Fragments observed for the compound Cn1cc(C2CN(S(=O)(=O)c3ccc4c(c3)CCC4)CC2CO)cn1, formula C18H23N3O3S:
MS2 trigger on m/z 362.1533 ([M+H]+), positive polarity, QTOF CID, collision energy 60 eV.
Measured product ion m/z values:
productMz = [150.103, 145.077, 139.087, 135.093, 133.076, 121.077, 117.070, 115.055, 109.077, 95.061, 94.066, 91.055]
int = [6, 7, 51, 7, 7, 29, 84, 100, 7, 37, 16, 47]
CCS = 191.2
